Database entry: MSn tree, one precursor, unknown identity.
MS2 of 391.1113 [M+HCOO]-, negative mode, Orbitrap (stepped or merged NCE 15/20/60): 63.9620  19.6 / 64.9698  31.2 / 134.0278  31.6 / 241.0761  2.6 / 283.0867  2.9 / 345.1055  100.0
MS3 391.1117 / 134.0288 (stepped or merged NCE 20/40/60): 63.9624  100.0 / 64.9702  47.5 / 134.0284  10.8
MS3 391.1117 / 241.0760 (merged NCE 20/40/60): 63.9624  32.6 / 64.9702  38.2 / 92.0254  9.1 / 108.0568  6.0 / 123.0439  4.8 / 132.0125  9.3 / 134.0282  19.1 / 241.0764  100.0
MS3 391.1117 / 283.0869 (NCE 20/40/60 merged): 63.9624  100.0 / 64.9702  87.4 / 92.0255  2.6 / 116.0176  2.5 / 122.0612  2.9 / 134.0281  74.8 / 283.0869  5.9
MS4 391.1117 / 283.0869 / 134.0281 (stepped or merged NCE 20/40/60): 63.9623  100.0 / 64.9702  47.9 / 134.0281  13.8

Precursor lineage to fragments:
C14H23N4O5S2-, minus C10H15N3O3S gives C4H8NO2S-
C14H23N4O5S2-, minus C5H10O3S gives C9H13N4O2S-
C14H23N4O5S2-, minus C3H8O2S gives C11H15N4O3S-, minus C7H7N3O gives C4H8NO2S-
Question: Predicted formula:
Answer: C13H22N4O3S2
Question: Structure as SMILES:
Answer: S(C)CC(C)(O)CNc1ccc(S(=O)(=O)NCC2CC2)nn1
